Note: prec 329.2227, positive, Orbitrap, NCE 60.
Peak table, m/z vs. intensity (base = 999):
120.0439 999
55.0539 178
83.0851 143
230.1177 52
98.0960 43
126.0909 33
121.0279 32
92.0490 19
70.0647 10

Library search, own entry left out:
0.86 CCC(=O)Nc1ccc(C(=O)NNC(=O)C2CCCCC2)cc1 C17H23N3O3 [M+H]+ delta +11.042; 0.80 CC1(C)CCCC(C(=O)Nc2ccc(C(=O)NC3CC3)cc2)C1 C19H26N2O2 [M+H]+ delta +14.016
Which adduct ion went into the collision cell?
[M+H]+
Empirical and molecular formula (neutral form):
C20H28N2O2
Sum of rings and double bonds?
8
Q: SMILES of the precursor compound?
N(C(=O)C1CCCCC1)c1ccc(C(=O)N2CCCCCC2)cc1
Common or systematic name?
N-[4-(1-azepanylcarbonyl)phenyl]cyclohexanecarboxamide
